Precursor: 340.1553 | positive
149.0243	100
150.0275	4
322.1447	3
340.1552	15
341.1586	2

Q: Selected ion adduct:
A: [M+H]+
Q: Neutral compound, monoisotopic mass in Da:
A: 339.1471
Q: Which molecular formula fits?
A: C20H21NO4
Q: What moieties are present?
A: amide; alcohol; benzene ring; piperidine
Q: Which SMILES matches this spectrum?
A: O=C(c1ccc2c(c1)OCO2)N1CCC(c2ccccc2CO)CC1
Q: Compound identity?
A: {2-[1-(1,3-dioxaindane-5-carbonyl)piperidin-4-yl]phenyl}methanol
Q: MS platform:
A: Bruker timsTOF Pro 2
Q: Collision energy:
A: 20 eV
Q: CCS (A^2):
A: 184.6
